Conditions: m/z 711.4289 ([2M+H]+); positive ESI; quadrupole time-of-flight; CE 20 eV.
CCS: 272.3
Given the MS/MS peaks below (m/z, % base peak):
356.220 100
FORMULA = C18H25N7O
